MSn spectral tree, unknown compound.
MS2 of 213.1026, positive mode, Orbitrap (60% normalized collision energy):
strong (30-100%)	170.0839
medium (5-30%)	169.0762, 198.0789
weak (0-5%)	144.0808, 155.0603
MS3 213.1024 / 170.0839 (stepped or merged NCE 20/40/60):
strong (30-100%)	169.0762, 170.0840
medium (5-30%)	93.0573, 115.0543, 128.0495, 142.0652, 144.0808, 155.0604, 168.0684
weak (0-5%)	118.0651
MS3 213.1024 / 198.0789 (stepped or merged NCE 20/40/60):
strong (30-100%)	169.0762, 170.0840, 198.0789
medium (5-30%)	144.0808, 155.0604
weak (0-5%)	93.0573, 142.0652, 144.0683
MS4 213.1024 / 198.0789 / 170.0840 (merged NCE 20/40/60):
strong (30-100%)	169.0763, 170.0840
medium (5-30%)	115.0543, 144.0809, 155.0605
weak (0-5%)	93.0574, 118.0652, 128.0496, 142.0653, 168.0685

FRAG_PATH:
C13H13N2O+, minus C2H3O gives C11H10N2+
C13H13N2O+, minus CH3 gives C12H10N2O+, minus CO gives C11H10N2+
ADDUCT: [M+H]+
FORMULA: C13H12N2O
CLASS: Alkaloids and derivatives > Harmala alkaloids
NP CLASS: Alkaloids; Tryptophan alkaloids
SMILES: COc1ccc2c(c1)[nH]c1c(C)nccc12
NAME: Harmine
